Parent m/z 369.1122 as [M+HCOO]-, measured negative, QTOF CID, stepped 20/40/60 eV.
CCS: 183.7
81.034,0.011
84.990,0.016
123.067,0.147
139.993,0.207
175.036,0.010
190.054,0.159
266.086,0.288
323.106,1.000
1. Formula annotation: C15H20N2O4S
2. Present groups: amide; sulfonamide; benzene ring; morpholine
3. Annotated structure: C1(C2COCCN2S(=O)(=O)c2ccc(C(=O)NC)cc2)CC1
